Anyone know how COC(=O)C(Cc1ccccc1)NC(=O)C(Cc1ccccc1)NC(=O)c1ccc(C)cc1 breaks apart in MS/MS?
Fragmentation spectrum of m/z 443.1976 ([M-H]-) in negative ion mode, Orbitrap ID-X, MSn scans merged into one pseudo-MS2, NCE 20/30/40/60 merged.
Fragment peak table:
276.1017 100 C18H14NO2-
232.1122 11 C17H14N-
157.0527 15 C10H7NO-
140.0500 74 C10H6N-
130.0419 13 C9H6O-
116.0502 56 C8H6N-
115.0549 13 C9H7-
41.9982 43 CNO-
